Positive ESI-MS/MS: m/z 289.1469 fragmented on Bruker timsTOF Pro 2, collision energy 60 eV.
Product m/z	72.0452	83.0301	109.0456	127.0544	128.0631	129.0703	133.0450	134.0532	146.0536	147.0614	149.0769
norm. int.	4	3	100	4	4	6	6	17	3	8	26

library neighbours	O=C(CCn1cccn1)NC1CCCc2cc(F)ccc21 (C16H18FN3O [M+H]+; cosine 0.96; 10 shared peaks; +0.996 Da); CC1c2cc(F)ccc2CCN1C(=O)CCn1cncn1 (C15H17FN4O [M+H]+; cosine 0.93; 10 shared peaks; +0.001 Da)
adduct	[M+H]+
neutral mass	288.1386
candidate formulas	C7H19ClF2N8 (+2.4 ppm), C14H22ClFN2O (-2.9 ppm), C15H17FN4O (+3.4 ppm), C9H19F3N4O3 (-4.5 ppm); 22 CHNOPSFCl formulas within 10 ppm
formula	C15H17FN4O
fragments	149.0769 C10H10F+; 147.0614 C10H8F+; 134.0532 C9H7F+; 133.0450 C9H6F+; 129.0703 C10H9+; 127.0544 C10H7+; 109.0456 C7H6F+; 72.0452 C3H6NO+
rdbe	9
smiles	O=C(CCn1cncn1)NC1CCCc2c(F)cccc21
